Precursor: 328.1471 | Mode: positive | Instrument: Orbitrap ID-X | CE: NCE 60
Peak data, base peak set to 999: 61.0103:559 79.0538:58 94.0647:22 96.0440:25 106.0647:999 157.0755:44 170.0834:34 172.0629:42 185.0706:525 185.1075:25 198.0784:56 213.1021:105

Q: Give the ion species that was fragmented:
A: [M+H]+
Q: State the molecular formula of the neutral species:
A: C18H21N3OS
Q: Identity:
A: N-(1-methyl-1H-indol-5-yl)-4-(methylsulfanyl)-2-(1H-pyrrol-1-yl)butanamide
Q: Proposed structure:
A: CSCCC(C(=O)Nc1ccc2c(ccn2C)c1)n1cccc1
